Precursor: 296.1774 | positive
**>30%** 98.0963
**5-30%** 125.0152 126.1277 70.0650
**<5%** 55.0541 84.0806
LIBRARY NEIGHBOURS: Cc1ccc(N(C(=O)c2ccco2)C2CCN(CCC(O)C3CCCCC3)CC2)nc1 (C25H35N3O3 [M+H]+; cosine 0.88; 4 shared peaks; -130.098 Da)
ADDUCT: [M+H]+
CANDIDATE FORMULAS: C17H26ClNO (-0.6 ppm), C15H22FN3O2 (+1.8 ppm), C12H23F2N3O3 (-2.1 ppm), C14H27ClFNO2 (-4.4 ppm), C10H23ClFN7 (+4.7 ppm); 8 CHNOPSFCl formulas within 5 ppm
FORMULA: C17H26ClNO
PRECURSOR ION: C17H27ClNO+
DIAGNOSTIC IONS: 125.0152 = chlorobenzyl; 84.0806 = tetrahydropyridinium (piperidine type)
NAME: Pitolisant
SMILES: Clc1ccc(CCCOCCCN2CCCCC2)cc1
INSTRUMENT: Orbitrap ID-X
COLLISION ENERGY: NCE 60%
